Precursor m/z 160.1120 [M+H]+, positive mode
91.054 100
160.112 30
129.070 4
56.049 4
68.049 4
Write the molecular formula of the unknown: C11H13N. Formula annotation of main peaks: 129.070 C10H9+; 91.054 C7H7+; 68.049 C4H6N+; 56.049 C3H6N+. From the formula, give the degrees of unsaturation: 6. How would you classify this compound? Benzene and substituted derivatives / Phenylmethylamines. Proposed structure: C#CCN(C)Cc1ccccc1. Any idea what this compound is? pargyline. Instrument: Orbitrap ID-X. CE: NCE 15%.
